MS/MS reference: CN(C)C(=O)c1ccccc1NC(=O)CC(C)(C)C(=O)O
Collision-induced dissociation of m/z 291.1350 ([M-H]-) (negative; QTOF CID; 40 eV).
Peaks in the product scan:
247.1425:3%, 176.1086:2% (C11H14NO-), 163.0874:100% (C9H11N2O-), 161.0721:26% (C9H9N2O-), 148.0640:36% (C8H8N2O-), 146.0608:6% (C9H8NO-), 146.0491:13% (C8H6N2O-), 145.0780:5% (C9H9N2-), 132.0462:4% (C8H6NO-), 131.0381:7% (C8H5NO-), 130.0542:10% (C8H6N2-), 127.0406:14% (C6H7O3-), 120.0460:41% (C7H6NO-), 118.0298:3% (C7H4NO-), 92.0499:82% (C6H6N-), 83.0495:17% (C5H7O-)
CCS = 166.2
